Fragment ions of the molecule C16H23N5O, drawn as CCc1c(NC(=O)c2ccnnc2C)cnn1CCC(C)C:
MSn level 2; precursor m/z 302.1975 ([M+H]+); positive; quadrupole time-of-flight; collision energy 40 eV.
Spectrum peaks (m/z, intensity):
strong (>30%): 95.061 [C5H7N2+] 232.120 [C11H14N5O+]
medium (5-30%): 93.045 [C5H5N2+] 94.053 [C5H6N2+] 110.072 [C5H8N3+] 111.080 112.087 [C5H10N3+] 121.040 [C6H5N2O+] 123.055 [C6H7N2O+] 124.087 [C6H10N3+] 138.067 [C6H8N3O+] 204.088 [C9H10N5O+] 208.145 [C11H18N3O+] 214.110 [C11H12N5+] 302.198 [C16H24N5O+]
weak (<5%): 111.056 182.166 [C10H20N3+] 188.082 204.124 [C10H14N5+] 215.093 [C11H11N4O+]
Collision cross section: 182.3
